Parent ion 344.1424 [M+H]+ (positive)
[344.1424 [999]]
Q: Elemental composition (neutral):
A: C18H21N3O2S
Q: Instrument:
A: Orbitrap ID-X
Q: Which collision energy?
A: NCE 20
